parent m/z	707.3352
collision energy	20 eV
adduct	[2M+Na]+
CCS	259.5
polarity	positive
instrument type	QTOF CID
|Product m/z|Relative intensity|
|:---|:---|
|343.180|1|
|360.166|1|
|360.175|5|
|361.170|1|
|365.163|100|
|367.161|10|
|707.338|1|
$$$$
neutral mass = 342.1726
formula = C15H26N4O3S
